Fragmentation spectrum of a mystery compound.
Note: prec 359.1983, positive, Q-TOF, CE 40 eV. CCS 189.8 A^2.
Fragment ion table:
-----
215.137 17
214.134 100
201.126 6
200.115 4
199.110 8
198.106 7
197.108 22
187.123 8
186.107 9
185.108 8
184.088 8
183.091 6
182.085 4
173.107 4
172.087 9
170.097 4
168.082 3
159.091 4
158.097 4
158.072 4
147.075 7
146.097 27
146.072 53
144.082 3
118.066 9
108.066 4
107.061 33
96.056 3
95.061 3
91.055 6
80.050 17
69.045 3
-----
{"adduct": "[M+H]+", "precursor_ion": "C21H23N6+", "formula": "C21H22N6", "rdbe": "14", "groups": "aniline nitrogen, benzene ring, pyrazole", "smiles": "CCc1c(NCc2ncnn2-c2ccccc2)cnn1-c1ccccc1C"}
